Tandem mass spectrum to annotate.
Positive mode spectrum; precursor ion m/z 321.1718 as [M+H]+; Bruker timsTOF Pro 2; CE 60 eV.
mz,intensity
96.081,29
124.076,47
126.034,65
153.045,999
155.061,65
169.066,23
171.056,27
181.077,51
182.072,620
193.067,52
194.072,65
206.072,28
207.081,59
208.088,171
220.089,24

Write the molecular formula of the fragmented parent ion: C19H21N4O+
If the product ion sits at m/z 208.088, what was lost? C6H11NO
Formula: C19H20N4O
Functional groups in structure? lactam; aniline nitrogen; nitrile; benzene ring; pyridine; piperidine
Please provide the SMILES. N#Cc1cc(N2CCC(N3CCCC3=O)CC2)nc2ccccc12
